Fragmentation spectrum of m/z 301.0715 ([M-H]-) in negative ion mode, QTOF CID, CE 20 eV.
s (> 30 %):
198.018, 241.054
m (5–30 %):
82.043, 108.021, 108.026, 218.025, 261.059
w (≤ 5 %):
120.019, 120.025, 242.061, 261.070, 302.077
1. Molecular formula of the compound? C12H10F4N4O
2. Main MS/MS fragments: 261.059 C12H7F2N4O-, 241.054 C12H6FN4O-, 218.025 C9H4F4NO-, 198.018 C9H3F3NO-, 108.021 C4H2N3O-
3. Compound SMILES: O=C(Nc1cc[nH]n1)NC(c1ccc(F)cc1)C(F)(F)F
